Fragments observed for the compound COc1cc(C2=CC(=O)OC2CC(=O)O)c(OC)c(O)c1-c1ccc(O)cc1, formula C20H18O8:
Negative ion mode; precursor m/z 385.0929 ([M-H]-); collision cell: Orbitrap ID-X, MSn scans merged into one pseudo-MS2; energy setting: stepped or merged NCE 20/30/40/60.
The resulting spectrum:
| M/Z | Relative (%) |
| ---: | ---: |
| 93.0345 | 8 |
| 117.0345 | 18 |
| 132.0216 | 9 |
| 133.0294 | 32 |
| 194.0732 | 9 |
| 195.0810 | 25 |
| 215.0342 | 8 |
| 239.0703 | 80 |
| 267.0647 | 100 |
| 282.0881 | 23 |
| 297.1114 | 16 |
| 341.1004 | 34 |
